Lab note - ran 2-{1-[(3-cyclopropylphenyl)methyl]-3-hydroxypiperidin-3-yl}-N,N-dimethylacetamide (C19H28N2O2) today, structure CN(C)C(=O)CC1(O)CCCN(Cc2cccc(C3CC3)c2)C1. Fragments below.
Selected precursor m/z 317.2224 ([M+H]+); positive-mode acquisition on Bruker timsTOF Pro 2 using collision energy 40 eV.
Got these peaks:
strong (>30%): 131.086 [C10H11+]
medium (5-30%): 226.160 [C16H20N+] 116.063 [C9H8+] 91.055 [C7H7+]
weak (<5%): 299.212 [C19H27N2O+] 254.154 [C17H20NO+] 152.108 [C9H14NO+] 129.071 [C10H9+] 123.069 [C7H9NO+] 115.055 [C9H7+] 96.082 [C6H10N+]
